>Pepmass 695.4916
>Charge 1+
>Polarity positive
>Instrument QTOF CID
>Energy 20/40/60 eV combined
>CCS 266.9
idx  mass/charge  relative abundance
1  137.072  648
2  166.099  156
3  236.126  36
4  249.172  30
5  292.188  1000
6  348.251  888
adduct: [2M+H]+
formula: C17H29N7O
rdbe: 7
groups: amide, pyrazole
smiles: CCCCn1nnnc1CNC(=O)c1cc(C(C)C)n(C(C)(C)C)n1
